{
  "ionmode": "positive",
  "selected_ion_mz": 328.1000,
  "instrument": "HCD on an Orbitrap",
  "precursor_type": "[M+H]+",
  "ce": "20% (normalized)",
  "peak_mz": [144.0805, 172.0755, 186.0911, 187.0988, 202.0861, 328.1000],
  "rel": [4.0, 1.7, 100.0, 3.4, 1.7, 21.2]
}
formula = C18H17NO3S
groups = sulfone; benzene ring
smiles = Cc1noc(C)c1C(c1ccccc1)S(=O)(=O)c1ccccc1
